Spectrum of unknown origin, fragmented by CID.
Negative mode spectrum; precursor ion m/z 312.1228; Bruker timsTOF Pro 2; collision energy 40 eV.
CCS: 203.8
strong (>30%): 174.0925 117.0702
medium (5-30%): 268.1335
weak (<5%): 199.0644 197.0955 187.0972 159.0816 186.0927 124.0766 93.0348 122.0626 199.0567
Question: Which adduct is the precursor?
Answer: [M-H]-
Question: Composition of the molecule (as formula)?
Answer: C18H19NO4
Question: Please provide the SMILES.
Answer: Cc1oc(CN(C)C(=O)c2ccc3c(c2)CCC3)cc1C(=O)O
